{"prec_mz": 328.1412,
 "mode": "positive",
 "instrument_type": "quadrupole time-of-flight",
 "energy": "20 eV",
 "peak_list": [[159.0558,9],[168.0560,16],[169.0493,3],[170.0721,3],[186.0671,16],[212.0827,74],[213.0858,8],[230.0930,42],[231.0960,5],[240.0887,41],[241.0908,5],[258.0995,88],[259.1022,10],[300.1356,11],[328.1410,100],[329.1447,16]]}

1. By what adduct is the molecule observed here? [M+H]+
2. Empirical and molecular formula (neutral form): C16H17N5O3
3. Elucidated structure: O=c1c2nnn(-c3ccccc3)c2ncn1CCOC1CCOC1
4. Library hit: 6-[2-(oxolan-3-yloxy)ethyl]-3-phenyl-3H,6H,7H-[1,2,3]triazolo[4,5-d]pyrimidin-7-one
